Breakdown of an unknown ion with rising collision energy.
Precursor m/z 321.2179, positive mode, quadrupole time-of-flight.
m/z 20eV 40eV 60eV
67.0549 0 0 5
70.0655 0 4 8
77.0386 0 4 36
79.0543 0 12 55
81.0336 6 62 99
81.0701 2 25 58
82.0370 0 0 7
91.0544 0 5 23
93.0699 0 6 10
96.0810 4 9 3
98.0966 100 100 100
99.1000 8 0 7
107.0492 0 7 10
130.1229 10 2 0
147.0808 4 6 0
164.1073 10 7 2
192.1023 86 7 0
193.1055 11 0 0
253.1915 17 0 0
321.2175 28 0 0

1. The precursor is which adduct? [M+H]+
2. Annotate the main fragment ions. 253.1915 C14H25N2O2+; 192.1023 C11H14NO2+; 130.1229 C7H16NO+; 98.0966 C6H12N+; 93.0699 C7H9+; 91.0544 C7H7+; 81.0701 C6H9+; 81.0336 C5H5O+
3. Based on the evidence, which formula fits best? C18H28N2O3
4. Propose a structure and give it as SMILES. COC1CCC(NC(=O)N2CCCCCC2c2ccco2)CC1
5. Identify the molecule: 2-(furan-2-yl)-N-(4-methoxycyclohexyl)azepane-1-carboxamide
